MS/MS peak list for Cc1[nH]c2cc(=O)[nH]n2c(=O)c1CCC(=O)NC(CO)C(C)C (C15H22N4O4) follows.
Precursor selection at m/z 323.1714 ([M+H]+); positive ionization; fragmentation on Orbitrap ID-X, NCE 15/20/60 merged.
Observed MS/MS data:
Dominant, >30%: 178.0612 [C8H8N3O2+],305.1607 [C15H21N4O3+],220.0715 [C10H10N3O3+]
Intermediate, 5-30%: 122.0601 [C7H8NO+],104.1067 [C5H14NO+],323.1713 [C15H23N4O4+],219.0877 [C10H11N4O2+],192.0768 [C9H10N3O2+],150.0549,164.0819 [C8H10N3O+]
Minor, <5%: 124.0506 [C5H6N3O+],94.0651 [C6H8N+],191.0929 [C9H11N4O+],70.0287 [C3H4NO+],238.0820,69.0698 [C5H9+]
